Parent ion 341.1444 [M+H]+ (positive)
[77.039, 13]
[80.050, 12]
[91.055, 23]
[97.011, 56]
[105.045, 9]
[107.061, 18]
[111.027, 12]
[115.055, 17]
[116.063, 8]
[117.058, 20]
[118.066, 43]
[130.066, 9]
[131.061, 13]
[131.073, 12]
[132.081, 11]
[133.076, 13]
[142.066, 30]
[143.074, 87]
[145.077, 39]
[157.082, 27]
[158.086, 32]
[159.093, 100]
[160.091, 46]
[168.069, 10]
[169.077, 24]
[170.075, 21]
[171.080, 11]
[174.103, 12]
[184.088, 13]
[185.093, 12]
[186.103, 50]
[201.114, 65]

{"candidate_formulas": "C12H19F3N4O4 (+3.8 ppm), C18H20N4OS (+3.9 ppm), C15H16N8O2 (-7.3 ppm); 59 CHNOPSFCl formulas within 10 ppm", "formula": "C18H20N4OS", "smiles": "Cc1cc(C)n(-c2ccc(CNC(=O)CCc3ccsc3)cn2)n1", "instrument": "Bruker timsTOF Pro 2", "collision_energy": "60 eV"}
